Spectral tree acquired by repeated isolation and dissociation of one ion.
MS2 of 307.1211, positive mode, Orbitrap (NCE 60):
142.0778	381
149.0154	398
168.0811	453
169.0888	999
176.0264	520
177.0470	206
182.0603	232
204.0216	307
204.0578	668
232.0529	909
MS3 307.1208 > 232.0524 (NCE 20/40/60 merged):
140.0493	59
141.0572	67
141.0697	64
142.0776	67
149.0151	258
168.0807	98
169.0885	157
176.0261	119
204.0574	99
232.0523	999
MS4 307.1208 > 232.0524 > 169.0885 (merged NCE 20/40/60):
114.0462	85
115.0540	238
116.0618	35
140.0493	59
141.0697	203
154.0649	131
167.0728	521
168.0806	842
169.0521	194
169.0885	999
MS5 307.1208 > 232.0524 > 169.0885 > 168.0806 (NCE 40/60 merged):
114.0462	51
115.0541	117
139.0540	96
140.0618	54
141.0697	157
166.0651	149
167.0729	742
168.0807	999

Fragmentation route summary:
C16H20ClN2O2+ -(C3H9NO)-> C13H11ClNO+ -(CClO)-> C12H11N+ -(H)-> C12H10N+
Question: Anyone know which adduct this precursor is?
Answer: [M+H]+
Question: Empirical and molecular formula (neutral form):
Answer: C16H19ClN2O2
Question: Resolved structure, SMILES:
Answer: CCn1cc(-c2ccc(Cl)cc2)cc1C(=O)NCCOC
